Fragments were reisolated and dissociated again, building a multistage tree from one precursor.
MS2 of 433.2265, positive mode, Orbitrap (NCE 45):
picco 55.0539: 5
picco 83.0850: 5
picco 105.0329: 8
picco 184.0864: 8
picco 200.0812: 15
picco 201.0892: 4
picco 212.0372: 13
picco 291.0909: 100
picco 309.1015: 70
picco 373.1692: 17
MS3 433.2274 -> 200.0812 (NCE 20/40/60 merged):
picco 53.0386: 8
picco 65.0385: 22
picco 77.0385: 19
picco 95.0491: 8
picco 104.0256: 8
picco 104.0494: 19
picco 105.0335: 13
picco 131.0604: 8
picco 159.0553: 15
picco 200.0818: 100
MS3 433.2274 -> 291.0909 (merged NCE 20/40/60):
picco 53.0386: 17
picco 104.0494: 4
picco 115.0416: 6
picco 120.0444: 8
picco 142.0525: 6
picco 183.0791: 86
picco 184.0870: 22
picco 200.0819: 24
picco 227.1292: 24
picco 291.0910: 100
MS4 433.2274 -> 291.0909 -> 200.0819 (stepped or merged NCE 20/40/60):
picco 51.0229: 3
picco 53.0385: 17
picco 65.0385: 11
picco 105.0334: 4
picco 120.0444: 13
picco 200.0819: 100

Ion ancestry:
C22H33N4O3S+ -(C11H23NO2S)-> C11H10N3O+
C22H33N4O3S+ -(C9H18O)-> C13H15N4O2S+ -(C2H5NOS)-> C11H10N3O+
Ion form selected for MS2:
[M+H]+
What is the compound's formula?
C22H32N4O3S
Canonical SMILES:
CCN(C1CCCCC1)S(=O)(=O)c1ccc(C(=O)Nc2cc(C)nn2C(C)C)cc1
